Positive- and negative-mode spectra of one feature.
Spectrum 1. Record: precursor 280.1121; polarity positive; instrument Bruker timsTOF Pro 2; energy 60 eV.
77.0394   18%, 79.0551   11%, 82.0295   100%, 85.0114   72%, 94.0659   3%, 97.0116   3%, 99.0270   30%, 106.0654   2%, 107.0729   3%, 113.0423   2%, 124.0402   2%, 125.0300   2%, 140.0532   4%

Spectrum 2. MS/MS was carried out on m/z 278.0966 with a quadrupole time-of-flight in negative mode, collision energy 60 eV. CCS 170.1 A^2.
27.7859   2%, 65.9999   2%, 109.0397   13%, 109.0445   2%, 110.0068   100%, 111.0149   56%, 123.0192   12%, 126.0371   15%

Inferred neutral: 279.1048 from 280.1121 as [M+H]+; 279.1039 from 278.0966 as [M-H]-
{"formula": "C13H17N3O2S", "fragments": "from the [M+H]+ precursor, 140.0532 C7H10NS+; 82.0295 C4H4NO+", "smiles": "Cc1noc(C)c1C(=O)NCc1nc(C(C)C)cs1"}
